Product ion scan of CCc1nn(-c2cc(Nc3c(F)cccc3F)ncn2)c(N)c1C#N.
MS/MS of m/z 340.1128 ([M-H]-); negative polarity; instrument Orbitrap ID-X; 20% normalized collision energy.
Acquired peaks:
65.0139 : 40
145.0512 : 426
174.0463 : 46
184.0308 : 104 "C10H3FN3-"
201.0575 : 38
293.0950 : 114 "C15H10FN6-"
320.1058 : 833 "C16H11FN7-"
340.1120 : 1000 "C16H12F2N7-"
